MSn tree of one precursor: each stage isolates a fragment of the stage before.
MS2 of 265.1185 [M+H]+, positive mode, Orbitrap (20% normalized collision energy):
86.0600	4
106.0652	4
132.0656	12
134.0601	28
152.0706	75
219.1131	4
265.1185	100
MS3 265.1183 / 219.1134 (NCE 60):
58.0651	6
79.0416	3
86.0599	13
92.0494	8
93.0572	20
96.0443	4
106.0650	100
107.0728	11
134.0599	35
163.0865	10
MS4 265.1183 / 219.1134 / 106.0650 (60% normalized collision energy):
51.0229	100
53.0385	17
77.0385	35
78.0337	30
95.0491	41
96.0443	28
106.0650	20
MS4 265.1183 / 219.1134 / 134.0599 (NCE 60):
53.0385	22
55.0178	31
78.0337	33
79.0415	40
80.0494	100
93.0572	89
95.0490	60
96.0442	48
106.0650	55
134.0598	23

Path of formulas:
C13H17N2O4+, minus CH2O2 gives C12H15N2O2+, minus C5H7NO2 gives C7H8N+
C13H17N2O4+, minus CH2O2 gives C12H15N2O2+, minus C4H7NO gives C8H8NO+
- Candidate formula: C13H16N2O4
- Assigned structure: O=C(O)C1COCCN1C(=O)CCc1cccnc1
